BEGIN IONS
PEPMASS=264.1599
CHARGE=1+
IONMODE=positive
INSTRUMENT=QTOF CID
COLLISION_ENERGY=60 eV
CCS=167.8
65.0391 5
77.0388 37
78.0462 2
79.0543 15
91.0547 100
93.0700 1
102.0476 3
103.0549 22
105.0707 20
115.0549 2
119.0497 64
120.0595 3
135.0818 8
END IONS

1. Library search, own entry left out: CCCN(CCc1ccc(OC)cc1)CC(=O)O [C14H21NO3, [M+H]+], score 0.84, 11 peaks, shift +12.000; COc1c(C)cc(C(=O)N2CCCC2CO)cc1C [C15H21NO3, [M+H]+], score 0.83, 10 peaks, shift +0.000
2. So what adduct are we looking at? [M+H]+
3. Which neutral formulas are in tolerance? C8H21N7OS (-0.8 ppm), C15H21NO3 (+1.8 ppm), C12H22FNO4 (-2.5 ppm), C13H23F2NS (+2.6 ppm); 8 CHNOPSFCl formulas within 10 ppm
4. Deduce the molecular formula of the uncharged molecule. C15H21NO3
5. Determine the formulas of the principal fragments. 135.0818 C9H11O+; 119.0497 C8H7O+; 105.0707 C8H9+; 103.0549 C8H7+; 91.0547 C7H7+; 79.0543 C6H7+; 77.0388 C6H5+; 65.0391 C5H5+
6. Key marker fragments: 91.0547 = benzyl/tropylium, 77.0388 = phenyl
7. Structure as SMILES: COCc1ccc(CNC(=O)C2CCOCC2)cc1
